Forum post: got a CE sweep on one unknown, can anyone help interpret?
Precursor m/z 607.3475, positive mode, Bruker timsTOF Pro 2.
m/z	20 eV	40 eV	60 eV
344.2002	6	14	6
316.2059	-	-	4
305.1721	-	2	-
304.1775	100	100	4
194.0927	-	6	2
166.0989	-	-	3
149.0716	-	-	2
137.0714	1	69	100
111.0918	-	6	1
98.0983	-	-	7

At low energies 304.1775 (C15H22N5O2+) dominates the spectrum; 137.0714 (C7H9N2O+) does so at high energies.
Give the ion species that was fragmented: [2M+H]+. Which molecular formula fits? C15H21N5O2. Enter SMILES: C1CCC(c2ncon2)N(C(=O)c2c(C)nn(C)c2C)CC1.
